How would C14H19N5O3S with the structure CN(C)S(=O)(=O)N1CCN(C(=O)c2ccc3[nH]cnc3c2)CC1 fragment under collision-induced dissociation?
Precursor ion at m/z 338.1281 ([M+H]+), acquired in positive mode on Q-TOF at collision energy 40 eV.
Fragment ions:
(117.0451 18)
(118.0524 9)
(145.0403 100)
Collision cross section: 183.3
